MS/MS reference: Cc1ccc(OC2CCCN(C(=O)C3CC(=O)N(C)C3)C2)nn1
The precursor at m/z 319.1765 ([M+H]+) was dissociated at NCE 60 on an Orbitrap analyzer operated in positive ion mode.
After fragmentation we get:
84.0804 [100] = C5H10N+
98.0597 [15] = C5H8NO+
138.0911 [12] = C8H12NO+
44.0493 [6] = C2H6N+
56.0493 [5] = C3H6N+
166.0861 [3] = C9H12NO2+
70.0648 [2] = C4H8N+
